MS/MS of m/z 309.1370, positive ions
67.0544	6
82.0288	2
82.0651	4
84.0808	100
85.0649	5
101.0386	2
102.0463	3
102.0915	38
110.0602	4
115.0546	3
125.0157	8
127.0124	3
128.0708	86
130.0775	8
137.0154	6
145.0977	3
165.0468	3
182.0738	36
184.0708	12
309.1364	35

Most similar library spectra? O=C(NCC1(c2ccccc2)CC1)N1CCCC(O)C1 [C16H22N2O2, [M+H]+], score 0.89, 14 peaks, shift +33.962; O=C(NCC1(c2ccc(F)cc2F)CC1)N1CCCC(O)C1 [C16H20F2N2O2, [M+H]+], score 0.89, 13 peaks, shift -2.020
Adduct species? [M+H]+
Formulas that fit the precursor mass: C16H21ClN2O2 (+1.8 ppm), C14H17FN4O3 (+4.1 ppm), C14H25FO2S2 (+5.6 ppm), C8H18FN8O2P (+7.4 ppm), C17H24OS2 (+9.3 ppm); 37 CHNOPSFCl formulas within 10 ppm
Assigned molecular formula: C16H21ClN2O2
Structurally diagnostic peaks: 125.0157 = chlorobenzyl; 84.0808 = tetrahydropyridinium (piperidine type)
Structure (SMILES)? O=C(NCC1(c2ccc(Cl)cc2)CC1)N1CCCC(O)C1
Instrument: Bruker timsTOF Pro 2
Energy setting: 20/40/60 eV combined
Collision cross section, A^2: 167.8
